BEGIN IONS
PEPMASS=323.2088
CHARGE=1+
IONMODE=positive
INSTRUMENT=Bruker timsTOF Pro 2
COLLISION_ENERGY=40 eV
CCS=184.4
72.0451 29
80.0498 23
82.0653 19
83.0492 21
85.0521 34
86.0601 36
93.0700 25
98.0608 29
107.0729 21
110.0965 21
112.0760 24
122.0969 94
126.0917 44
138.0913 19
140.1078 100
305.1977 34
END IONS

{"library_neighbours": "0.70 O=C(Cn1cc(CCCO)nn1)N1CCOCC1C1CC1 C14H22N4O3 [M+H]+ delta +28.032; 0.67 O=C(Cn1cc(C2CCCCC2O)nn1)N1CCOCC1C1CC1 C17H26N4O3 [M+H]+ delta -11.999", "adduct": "[M+H]+", "neutral_mass": "322.2005", "candidate_formulas": "C16H26N4O3 (+3.2 ppm), C14H23FN8 (-4.5 ppm), C11H27ClN8O (+5.9 ppm), C10H27N8O2P (+6.4 ppm), C9H23FN10O2 (+8.0 ppm); 17 CHNOPSFCl formulas within 10 ppm", "formula": "C16H26N4O3", "fragments": "305.1977 C16H25N4O2+, 140.1078 C8H14NO+, 126.0917 C7H12NO+, 122.0969 C8H12N+, 98.0608 C5H8NO+, 93.0700 C7H9+, 86.0601 C4H8NO+, 72.0451 C3H6NO+", "smiles": "CC(C)C(O)Cc1cn(CC(=O)N2CCOCC2C2CC2)nn1", "name": "1-(3-cyclopropylmorpholin-4-yl)-2-[4-(2-hydroxy-3-methylbutyl)-1H-1,2,3-triazol-1-yl]ethan-1-one"}
